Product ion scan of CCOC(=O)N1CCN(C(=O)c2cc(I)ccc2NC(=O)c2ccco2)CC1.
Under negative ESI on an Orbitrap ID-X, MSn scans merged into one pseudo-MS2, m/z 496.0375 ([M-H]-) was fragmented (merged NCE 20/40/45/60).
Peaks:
- >30%: 126.9043 [I-]
- 5-30%: 41.9981 [CNO-] 67.0182 [C4H3O-] 111.0555 [C5H7N2O-] 496.0347 [C19H19IN3O5-]
- <5%: 68.0498 [C4H6N-]
